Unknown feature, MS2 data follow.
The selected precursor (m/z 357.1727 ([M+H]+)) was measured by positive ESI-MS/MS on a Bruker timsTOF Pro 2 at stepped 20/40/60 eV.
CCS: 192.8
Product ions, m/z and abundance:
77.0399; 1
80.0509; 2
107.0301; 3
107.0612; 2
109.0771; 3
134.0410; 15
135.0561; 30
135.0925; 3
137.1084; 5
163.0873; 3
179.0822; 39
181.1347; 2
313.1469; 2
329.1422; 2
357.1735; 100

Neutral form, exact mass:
356.1649
What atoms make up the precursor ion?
C19H22FN4O2+
Major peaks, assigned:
179.0822 C9H11N2O2+; 134.0410 C8H5FN+
Suggest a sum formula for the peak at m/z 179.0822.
C9H11N2O2+
Going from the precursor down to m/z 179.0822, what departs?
C10H11FN2
Which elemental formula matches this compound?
C19H21FN4O2
From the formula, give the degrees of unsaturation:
11
What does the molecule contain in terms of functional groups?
amide; nitrile; benzene ring; pyrazole; aryl fluoride
Give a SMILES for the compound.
CCn1nc2c(c1C(=O)NCc1ccc(C#N)cc1F)CC(C)OC2C
